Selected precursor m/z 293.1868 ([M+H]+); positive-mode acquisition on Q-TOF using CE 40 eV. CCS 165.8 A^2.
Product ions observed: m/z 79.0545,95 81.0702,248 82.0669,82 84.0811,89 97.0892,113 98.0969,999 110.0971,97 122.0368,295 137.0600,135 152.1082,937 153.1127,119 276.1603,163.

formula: C16H24N2O3
smiles: COc1ccccc1OCCC(=O)N1CCCCC1CN
